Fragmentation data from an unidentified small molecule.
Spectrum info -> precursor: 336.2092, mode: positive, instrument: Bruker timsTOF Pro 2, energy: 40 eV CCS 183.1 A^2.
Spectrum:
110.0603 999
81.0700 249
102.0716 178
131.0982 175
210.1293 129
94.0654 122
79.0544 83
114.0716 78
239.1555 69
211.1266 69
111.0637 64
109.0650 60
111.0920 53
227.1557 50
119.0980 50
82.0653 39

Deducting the [M+H]+ adduct from the precursor gives 336.2092 - 1.0073 = 335.2019 Da.
Elemental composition C18H26FN3O2 (+3.0 ppm, RDBE 7), picked from 21 formulas within 10 ppm.
My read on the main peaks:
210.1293 C12H17FNO+, loss of C6H10N2O
131.0982 C6H12FN2+, loss of C12H15NO2
110.0603 C6H8NO+, loss of C12H19FN2O
102.0716 C5H9FN+, loss of C13H18N2O2
81.0700 C6H9+, loss of C12H18FN3O2
Record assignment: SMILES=Cc1nc(CN2CC(F)CC2CNC(=O)C2CC2C2CC2)oc1C; formula=C18H26FN3O2
